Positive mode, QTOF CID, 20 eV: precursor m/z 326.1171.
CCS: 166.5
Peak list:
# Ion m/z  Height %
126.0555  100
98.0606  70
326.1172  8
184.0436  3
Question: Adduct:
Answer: [M+H]+
Question: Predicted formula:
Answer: C14H19N3O4S
Question: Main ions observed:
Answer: 126.0555 C6H8NO2+; 98.0606 C5H8NO+
Question: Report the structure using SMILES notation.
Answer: CNS(=O)(=O)c1cccc(CNC(=O)CN2CCCC2=O)c1
